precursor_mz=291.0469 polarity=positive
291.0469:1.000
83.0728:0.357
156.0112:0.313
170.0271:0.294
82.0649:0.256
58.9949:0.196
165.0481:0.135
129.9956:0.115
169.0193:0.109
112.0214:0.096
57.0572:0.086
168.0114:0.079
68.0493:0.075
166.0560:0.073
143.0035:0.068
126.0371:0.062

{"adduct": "[M+H]+", "formula": "C10H14N2O4S2", "precursor_ion": "C10H15N2O4S2+", "smiles": "CS(=O)(=O)N1CCC(c2ncc(C(=O)O)s2)CC1", "instrument": "Orbitrap ID-X, MSn scans merged into one pseudo-MS2", "collision_energy": "stepped or merged NCE 20/40/45/60"}
